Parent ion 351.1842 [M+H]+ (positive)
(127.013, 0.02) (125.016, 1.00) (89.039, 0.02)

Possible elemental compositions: C17H26N4O2S (-2.1 ppm), C19H27ClN2O2 (+2.3 ppm), C17H23F5N2 (-3.5 ppm), C12H24ClFN8O (+6.7 ppm); 45 CHNOPSFCl formulas within 10 ppm
Which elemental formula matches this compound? C19H27ClN2O2
Which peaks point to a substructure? 125.016 = chlorobenzyl
Which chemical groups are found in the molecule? urea; benzene ring; aryl chloride
What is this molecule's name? 3-[(2-chlorophenyl)methyl]-3-cyclopentyl-1-(oxepan-4-yl)urea
Any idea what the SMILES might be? O=C(NC1CCCOCC1)N(Cc1ccccc1Cl)C1CCCC1
MS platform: Bruker timsTOF Pro 2
Which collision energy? 40 eV
CCS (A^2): 182.5
